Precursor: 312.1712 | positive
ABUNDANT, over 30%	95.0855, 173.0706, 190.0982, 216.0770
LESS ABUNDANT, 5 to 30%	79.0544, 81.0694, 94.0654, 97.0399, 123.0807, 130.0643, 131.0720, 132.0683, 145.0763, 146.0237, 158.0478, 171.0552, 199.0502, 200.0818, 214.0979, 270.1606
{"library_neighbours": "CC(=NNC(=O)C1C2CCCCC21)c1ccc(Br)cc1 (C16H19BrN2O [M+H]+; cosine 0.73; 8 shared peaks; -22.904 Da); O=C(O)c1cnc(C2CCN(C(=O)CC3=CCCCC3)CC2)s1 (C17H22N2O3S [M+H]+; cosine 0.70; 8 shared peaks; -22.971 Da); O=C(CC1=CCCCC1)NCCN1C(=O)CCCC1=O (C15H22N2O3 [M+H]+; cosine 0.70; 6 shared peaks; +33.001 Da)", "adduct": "[M+H-H2O]+", "candidate_formulas": "C18H23N3O3 (+1.7 ppm), C10H27N5O5S (+3.6 ppm), C10H28ClN7OS (-6.0 ppm), C11H28FN5OS2 (+7.8 ppm), C13H29F2N3S2 (-7.9 ppm); 35 CHNOPSFCl formulas within 10 ppm", "formula": "C18H23N3O3", "fragments": "216.0770 C11H10N3O2+, 190.0982 C10H12N3O+, 173.0706 C10H9N2O+", "smiles": "Cc1c[nH]c(=O)n1-c1cccc(NC(=O)CC2(O)CCCCC2)c1", "instrument": "Bruker timsTOF Pro 2", "collision_energy": "40 eV", "ccs": "178.9"}
